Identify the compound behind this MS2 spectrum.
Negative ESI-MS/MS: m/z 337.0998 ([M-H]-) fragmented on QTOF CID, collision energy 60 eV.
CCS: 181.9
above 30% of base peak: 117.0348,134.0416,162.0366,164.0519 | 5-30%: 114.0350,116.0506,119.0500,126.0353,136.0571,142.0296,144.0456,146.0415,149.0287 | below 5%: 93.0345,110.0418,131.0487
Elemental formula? C19H15FN2O3. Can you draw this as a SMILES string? O=C1CC(C(=O)NCc2cc3ccccc3o2)c2ccc(F)cc2N1.
